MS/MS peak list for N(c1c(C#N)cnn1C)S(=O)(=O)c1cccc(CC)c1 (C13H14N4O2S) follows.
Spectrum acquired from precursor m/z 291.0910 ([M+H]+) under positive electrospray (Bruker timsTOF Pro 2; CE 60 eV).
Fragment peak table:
strong (>30%): 77.039 [C6H5+] 79.054 [C6H7+] 94.040 [C4H4N3+] 103.054 [C8H7+] 121.051 [C5H5N4+]
medium (5-30%): 67.029 105.070 [C8H9+]
